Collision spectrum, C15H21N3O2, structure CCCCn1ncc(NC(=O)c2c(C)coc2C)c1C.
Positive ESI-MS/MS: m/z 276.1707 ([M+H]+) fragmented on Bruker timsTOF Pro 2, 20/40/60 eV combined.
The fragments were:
96.0559 [2%] <C4H6N3+>
97.0651 [9%] <C6H9O+>
123.0445 [92%] <C7H7O2+>
152.1187 [5%] <C8H14N3+>
180.1137 [2%] <C9H14N3O+>
220.1082 [13%] <C11H14N3O2+>
276.1711 [100%] <C15H22N3O2+>
Ion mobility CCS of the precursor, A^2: 171.0
